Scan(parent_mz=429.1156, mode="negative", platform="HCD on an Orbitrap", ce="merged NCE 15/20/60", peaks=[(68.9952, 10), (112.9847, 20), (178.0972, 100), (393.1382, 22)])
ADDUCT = [M+Cl]-
FORMULA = C18H23FN4O3S
FRAGMENTS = 393.1382 C18H22FN4O3S-, 178.0972 C9H12N3O-
SMILES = Cc1cc(S(=O)(=O)NCCOc2cc(N3CCCCC3)ncn2)ccc1F
